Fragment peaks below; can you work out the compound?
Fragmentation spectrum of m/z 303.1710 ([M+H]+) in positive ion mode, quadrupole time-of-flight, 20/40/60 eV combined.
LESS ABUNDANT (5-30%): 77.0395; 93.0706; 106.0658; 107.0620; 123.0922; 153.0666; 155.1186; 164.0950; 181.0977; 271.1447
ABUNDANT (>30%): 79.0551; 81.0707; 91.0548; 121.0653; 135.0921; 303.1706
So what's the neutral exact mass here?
302.1630
Molecular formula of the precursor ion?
C17H23N2O3+
Assign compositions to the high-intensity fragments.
121.0653 C8H9O+; 91.0548 C7H7+; 81.0707 C6H9+
Interpret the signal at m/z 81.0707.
C6H9+
What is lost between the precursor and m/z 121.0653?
C9H14N2O2
Telltale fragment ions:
77.0395 = phenyl
Which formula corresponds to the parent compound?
C17H22N2O3
What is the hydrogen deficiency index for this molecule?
8
List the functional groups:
methoxy; benzene ring
Compound:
3-[1-(methoxymethyl)cyclopentyl]-5-[(2-methylphenoxy)methyl]-1,2,4-oxadiazole
SMILES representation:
COCC1(c2noc(COc3ccccc3C)n2)CCCC1
